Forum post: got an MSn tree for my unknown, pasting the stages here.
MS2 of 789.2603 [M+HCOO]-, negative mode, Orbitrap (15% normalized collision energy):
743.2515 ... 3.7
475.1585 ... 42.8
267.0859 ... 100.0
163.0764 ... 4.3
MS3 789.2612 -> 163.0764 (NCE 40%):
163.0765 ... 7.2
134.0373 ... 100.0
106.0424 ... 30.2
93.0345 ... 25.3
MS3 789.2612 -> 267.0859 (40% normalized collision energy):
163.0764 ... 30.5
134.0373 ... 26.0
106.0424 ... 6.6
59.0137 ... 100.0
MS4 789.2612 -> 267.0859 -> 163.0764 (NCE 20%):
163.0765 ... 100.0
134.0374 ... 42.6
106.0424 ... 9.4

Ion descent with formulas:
C38H45O18- -(C28H34O16)-> C10H11O2-
C38H45O18- -(C25H30O12)-> C13H15O6- -(C3H4O4)-> C10H11O2-
- Top-ranked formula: C37H44O16
- What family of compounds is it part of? Organooxygen compounds / Carbohydrates and carbohydrate conjugates
- Structure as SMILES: CC(=O)OC(C)C(O)(Cc1ccc(O)cc1)C(=O)OC(C)C(O)(Cc1ccc(O)cc1)C(=O)OCc1ccc(OC2OC(CO)C(O)C(O)C2O)cc1
